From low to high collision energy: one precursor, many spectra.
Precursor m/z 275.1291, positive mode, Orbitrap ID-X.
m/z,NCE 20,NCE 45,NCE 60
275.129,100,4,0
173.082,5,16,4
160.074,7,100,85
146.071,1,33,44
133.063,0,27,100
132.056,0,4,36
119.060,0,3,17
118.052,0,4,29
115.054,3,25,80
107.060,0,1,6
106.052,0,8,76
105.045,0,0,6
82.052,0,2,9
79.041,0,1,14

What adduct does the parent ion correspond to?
[M+H]+
Can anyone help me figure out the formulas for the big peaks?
173.082 C9H9N4+; 160.074 C8H8N4+; 146.071 C8H8N3+; 115.054 C9H7+
Molecular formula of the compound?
C17H14N4
Annotated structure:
C(#Cc1ccccc1)CNc1ccc(-n2cncn2)cc1
